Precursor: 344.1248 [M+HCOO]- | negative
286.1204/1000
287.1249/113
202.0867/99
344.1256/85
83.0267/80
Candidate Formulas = C16H17N3O3 (-1.3 ppm), C10H18N7O2P (+2.1 ppm), C8H19ClFN7O2 (-2.3 ppm), C14H16F3N3O (+6.9 ppm), C12H13N9O (+7.7 ppm); 31 CHNOPSFCl formulas within 10 ppm
Formula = C16H17N3O3
Rdbe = 10
Smiles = O=C(c1cn[nH]c1C)N1CCCC1c1ccc2c(c1)OCO2
Instrument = Bruker timsTOF Pro 2
Collision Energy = 20 eV
Ccs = 197.3
